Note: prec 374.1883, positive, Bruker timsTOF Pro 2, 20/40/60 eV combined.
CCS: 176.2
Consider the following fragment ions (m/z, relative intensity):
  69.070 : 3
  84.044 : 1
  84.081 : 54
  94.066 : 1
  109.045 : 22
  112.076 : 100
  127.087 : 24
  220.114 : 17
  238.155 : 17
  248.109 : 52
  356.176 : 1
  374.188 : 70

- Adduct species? [M+H]+
- What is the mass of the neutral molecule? 373.1802
- Give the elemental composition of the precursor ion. C20H25FN3O3+
- Peak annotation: 248.109 C14H15FNO2+; 127.087 C6H11N2O+; 112.076 C6H10NO+; 109.045 C7H6F+; 84.081 C5H10N+
- m/z 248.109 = C14H15FNO2+
- Neutral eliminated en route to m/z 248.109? C6H10N2O
- Diagnostic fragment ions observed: 109.045 = fluorobenzyl, 84.081 = tetrahydropyridinium (piperidine type)
- Top-ranked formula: C20H24FN3O3
- DBE: 10
- Functional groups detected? amide, benzene ring, piperidine, aryl fluoride
- What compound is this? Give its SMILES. Cc1cc(CN(C)C(=O)C2CCCN(C(=O)Cc3ccc(F)cc3)C2)no1
